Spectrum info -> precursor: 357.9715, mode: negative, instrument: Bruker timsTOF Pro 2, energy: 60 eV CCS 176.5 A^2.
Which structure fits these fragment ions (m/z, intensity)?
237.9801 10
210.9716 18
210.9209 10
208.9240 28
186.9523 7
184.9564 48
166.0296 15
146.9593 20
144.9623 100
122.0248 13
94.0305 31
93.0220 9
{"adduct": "[M-H]-", "precursor_ion": "C14H10Cl2NO4S-", "formula": "C14H11Cl2NO4S", "groups": "aniline nitrogen, sulfonamide, benzene ring, aryl chloride", "name": "3,5-dichloro-N-(2,3-dihydro-1,4-benzodioxin-6-yl)benzene-1-sulfonamide", "smiles": "c1(Cl)cc(Cl)cc(S(=O)(=O)Nc2ccc3c(c2)OCCO3)c1"}
